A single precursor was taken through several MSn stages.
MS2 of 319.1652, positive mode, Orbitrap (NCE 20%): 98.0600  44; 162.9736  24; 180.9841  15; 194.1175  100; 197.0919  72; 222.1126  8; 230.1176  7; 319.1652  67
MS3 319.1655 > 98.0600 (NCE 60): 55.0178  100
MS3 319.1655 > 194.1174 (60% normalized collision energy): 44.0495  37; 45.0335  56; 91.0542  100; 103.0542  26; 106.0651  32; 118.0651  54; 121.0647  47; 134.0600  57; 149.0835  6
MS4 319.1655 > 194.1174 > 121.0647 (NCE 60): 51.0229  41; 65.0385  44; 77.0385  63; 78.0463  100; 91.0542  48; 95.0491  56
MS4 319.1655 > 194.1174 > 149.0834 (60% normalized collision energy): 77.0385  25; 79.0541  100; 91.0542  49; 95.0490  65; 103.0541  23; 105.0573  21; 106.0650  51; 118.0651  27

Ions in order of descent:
C17H23N2O4+ -(C12H15NO3)-> C5H8NO+
C17H23N2O4+ -(C6H7NO2)-> C11H16NO2+ -(C3H7NO)-> C8H9O+
C17H23N2O4+ -(C6H7NO2)-> C11H16NO2+ -(C2H5O)-> C9H11NO+
adduct: [M+H]+
formula: C17H22N2O4
smiles: COc1cccc(C2CN(C(=O)C3CCCC(=O)N3)CCO2)c1
